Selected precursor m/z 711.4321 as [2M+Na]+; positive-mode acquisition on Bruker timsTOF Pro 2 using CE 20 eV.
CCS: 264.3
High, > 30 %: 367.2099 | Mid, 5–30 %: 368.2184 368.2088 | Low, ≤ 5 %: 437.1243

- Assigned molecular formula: C19H28N4O2
- What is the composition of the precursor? C38H56N8NaO4+
- Major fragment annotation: 367.2099 C19H28N4NaO2+
- Determine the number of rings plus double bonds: 8
